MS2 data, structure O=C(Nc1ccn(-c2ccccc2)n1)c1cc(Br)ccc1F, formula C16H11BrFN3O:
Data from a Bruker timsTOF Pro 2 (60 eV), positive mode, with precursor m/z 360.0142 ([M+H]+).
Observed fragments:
#|Product m/z|Abund
1|116.0497|1.00
2|200.9375|0.91
3|172.9398|0.89
4|142.0530|0.82
5|89.0387|0.44
6|342.0051|0.30
7|94.0216|0.20
8|115.0418|0.17
9|115.0541|0.11
10|263.0851|0.06
11|114.0341|0.04
12|262.0773|0.04
13|90.0348|0.03
Collision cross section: 173.1
